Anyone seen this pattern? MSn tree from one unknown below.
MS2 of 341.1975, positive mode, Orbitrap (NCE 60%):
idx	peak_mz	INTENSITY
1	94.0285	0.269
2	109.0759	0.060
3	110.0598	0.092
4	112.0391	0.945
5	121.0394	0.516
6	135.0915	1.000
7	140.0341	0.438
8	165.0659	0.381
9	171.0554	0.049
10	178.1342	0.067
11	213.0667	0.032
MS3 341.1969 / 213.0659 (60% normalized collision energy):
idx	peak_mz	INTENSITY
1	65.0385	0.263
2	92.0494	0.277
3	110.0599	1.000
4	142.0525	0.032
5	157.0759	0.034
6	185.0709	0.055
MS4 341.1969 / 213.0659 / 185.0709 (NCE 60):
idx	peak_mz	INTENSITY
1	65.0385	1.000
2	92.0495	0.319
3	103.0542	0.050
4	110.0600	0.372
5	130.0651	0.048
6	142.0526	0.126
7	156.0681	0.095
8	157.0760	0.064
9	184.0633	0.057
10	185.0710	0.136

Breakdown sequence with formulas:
C19H25N4O2+, minus C7H16N2 gives C12H9N2O2+, minus CO gives C11H9N2O+
Which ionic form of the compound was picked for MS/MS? [M+H]+. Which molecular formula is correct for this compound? C19H24N4O2. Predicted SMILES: c1cc(OC(C)C)nc(C(=O)N2CCN(c3cc(C)ccn3)CC2)c1.
